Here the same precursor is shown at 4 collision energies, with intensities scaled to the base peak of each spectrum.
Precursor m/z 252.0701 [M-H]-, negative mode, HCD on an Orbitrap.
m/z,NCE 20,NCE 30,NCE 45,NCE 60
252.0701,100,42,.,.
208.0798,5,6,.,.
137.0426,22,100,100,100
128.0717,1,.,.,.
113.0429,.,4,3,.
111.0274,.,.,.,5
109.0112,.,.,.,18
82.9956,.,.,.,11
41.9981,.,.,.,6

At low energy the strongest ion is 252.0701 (C12H14NO3S-), but at high energy 137.0426 (C8H9S-) outgrows it.
1. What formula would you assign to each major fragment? 137.0426 C8H9S-; 109.0112 C6H5S-; 82.9956 C4H3S-
2. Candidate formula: C12H15NO3S
3. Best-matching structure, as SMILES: CC(NC(=O)c1csc2c1CCCC2)C(=O)O
